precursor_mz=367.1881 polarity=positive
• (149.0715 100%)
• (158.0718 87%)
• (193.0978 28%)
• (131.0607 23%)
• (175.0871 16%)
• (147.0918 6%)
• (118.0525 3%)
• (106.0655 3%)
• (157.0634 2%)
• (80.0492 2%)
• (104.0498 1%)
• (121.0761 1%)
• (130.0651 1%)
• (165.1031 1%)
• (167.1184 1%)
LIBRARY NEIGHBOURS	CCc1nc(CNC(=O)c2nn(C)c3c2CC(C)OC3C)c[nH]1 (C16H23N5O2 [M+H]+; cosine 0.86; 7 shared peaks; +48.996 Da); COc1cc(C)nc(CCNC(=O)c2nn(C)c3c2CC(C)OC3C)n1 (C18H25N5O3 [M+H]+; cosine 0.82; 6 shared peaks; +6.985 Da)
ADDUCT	[M+H]+
CANDIDATE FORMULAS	C19H22N6O2 (+1.1 ppm), C13H28Cl2N8 (-1.6 ppm), C18H35ClOS2 (-2.6 ppm), C20H31O2PS (+7.1 ppm); 62 CHNOPSFCl formulas within 10 ppm
FORMULA	C19H22N6O2
PRECURSOR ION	C19H23N6O2+
SMILES	CC1Cc2c(nn(C)c2C(=O)NCc2cccnc2-n2cccn2)C(C)O1
INSTRUMENT	Bruker timsTOF Pro 2
COLLISION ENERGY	40 eV
CCS	192.0
